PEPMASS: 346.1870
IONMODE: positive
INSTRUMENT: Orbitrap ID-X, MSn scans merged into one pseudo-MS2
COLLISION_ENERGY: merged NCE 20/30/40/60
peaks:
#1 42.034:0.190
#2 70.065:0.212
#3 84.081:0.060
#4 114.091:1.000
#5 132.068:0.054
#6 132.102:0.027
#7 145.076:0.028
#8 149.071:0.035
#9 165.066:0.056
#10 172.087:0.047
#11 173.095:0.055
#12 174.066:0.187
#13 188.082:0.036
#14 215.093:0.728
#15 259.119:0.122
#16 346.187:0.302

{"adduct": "[M+H]+", "formula": "C17H23N5O3", "smiles": "c1c(CNC(=O)OCCN2CCOCC2)ccnc1-c1cnn(C)c1"}
